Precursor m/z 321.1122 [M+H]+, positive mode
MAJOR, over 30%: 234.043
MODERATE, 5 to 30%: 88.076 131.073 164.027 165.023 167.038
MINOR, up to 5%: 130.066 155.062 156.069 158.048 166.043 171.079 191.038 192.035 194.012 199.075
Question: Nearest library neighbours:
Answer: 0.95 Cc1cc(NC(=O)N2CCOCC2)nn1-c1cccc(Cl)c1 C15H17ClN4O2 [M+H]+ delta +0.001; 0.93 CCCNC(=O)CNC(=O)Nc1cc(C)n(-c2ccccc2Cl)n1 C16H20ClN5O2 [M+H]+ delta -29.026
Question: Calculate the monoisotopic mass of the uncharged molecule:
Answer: 320.1040
Question: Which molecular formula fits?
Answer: C15H17ClN4O2
Question: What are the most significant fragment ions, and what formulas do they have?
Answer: 234.043 C11H9ClN3O+; 191.038 C10H8ClN2+; 156.069 C10H8N2+; 88.076 C4H10NO+
Question: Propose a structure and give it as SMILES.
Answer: C(=O)(Nc1cc(C)n(-c2ccccc2Cl)n1)N1CCOCC1
Question: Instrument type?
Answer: Bruker timsTOF Pro 2
Question: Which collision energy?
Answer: 40 eV
Question: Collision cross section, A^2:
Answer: 175.6
